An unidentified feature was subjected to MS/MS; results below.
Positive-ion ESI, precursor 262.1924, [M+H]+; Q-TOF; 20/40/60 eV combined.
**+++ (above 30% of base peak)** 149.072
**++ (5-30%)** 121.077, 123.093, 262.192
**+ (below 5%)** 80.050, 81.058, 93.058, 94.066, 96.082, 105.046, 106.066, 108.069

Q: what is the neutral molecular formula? C15H23N3O
Structure, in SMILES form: Cc1ccc(NC(=O)NC(C)(C)C2CCC2)c(C)n1
